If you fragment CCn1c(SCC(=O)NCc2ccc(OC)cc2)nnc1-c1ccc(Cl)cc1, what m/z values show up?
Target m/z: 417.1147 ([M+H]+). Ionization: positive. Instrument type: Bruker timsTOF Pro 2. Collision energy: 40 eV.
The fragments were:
- Large, > 30 %: 121.0650 [C8H9O+]
- Medium, 5–30 %: 280.0315 [C12H11ClN3OS+]; 193.0171
- Small, ≤ 5 %: 165.0222 [C6H5N4S+]; 138.9948; 138.0118 [C5H4N3S+]; 137.0159
CCS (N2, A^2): 208.4
